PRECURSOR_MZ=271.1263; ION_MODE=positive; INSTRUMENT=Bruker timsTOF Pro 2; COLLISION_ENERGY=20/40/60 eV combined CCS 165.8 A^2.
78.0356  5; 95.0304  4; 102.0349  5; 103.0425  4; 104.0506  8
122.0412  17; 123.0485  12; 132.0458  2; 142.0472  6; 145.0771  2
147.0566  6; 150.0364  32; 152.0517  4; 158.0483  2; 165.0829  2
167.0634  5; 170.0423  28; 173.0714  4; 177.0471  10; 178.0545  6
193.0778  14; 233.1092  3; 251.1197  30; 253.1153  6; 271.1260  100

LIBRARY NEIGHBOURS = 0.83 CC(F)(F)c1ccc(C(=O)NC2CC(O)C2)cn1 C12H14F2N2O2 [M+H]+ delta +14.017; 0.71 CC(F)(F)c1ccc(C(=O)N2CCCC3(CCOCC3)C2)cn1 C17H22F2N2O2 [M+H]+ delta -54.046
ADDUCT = [M+H]+
CANDIDATE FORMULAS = C16H18N2S (-0.2 ppm), C10H17F3N2O3 (-0.4 ppm), C8H22N4O2S2 (+2.2 ppm), C13H16F2N2O2 (+3.8 ppm), C10H23ClN2O2S (+7.9 ppm); 22 CHNOPSFCl formulas within 10 ppm
FORMULA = C13H16F2N2O2
SMILES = CC1(O)CC(NC(=O)c2ccc(C(C)(F)F)nc2)C1
